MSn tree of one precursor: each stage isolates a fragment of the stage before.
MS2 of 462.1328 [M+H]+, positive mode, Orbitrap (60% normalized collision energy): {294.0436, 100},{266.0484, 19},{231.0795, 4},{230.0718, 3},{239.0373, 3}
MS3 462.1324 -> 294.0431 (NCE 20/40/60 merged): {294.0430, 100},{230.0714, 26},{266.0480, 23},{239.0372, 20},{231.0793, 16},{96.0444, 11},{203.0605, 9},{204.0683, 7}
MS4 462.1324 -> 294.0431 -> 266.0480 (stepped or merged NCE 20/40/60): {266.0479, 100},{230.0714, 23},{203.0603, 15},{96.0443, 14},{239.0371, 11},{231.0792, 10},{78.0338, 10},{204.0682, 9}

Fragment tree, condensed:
C24H21ClN5O3+ -(C8H12N2O2)-> C16H9ClN3O+ -(CO)-> C15H9ClN3+
From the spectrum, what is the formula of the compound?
C24H20ClN5O3
Best-matching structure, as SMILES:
COc1ccc(CNC(=O)c2cc(-c3cncc(Cl)c3)cnc2-c2ccccn2)nc1OC
